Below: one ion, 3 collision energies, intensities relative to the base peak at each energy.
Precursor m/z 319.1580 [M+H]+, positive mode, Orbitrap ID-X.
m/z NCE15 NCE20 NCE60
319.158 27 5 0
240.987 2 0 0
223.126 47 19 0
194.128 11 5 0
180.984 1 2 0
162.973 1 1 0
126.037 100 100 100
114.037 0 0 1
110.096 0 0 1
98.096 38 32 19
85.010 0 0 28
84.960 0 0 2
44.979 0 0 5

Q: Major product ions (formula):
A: 223.126 C12H19N2S+, 194.128 C10H16N3O+, 126.037 C6H8NS+, 98.096 C6H12N+
Q: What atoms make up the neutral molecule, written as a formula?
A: C16H22N4OS
Q: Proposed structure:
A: Cc1nc(C)c(CN2CCC(COc3cnccn3)CC2)s1
